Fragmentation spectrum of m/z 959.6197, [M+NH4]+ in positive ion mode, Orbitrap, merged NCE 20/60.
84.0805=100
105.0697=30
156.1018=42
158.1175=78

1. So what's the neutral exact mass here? 941.5864
2. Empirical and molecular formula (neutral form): C53H83NO13
3. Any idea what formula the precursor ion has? C53H87N2O13+
4. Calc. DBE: 13
5. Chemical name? Seco Rapamycin ethyl ester
6. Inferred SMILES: CC(C=C(C)C(O)C(OC)C(=O)C(C)CC(C)C=CC=CC=C(C)C(CC1CCC(C)C(O)(C(=O)C(=O)N2CCCCC2C(=O)OCC)O1)OC)C(=O)C=CC(C)CC1CCC(O)C(OC)C1
